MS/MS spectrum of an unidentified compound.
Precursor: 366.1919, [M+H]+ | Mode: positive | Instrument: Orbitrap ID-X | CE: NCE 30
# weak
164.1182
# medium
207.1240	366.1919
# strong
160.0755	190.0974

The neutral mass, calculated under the [M+H]+ assumption, is 366.1919 - 1.0073 = 365.1846 Da.
Formula: C20H23N5O2, -1.5 ppm, RDBE 12 (one of 21 candidates at 5 ppm).
What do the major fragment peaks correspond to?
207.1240 C10H15N4O+, loss of C10H9NO
190.0974 C10H12N3O+, loss of C10H12N2O
164.1182 C9H14N3+, loss of C11H10N2O2
160.0755 C10H10NO+, loss of C10H14N4O
Each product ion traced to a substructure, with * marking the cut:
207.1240 *NC(=O)Nc1ccc(N2CCCC2)nc1
190.0974 *C(=O)Nc1ccc(N2CCCC2)nc1
164.1182 *Nc1ccc(N2CCCC2)nc1
160.0755 *C1CC(=O)N(c2ccccc2)C1
Correct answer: O=C(Nc1ccc(N2CCCC2)nc1)NC1CC(=O)N(c2ccccc2)C1 with formula C20H23N5O2
Heads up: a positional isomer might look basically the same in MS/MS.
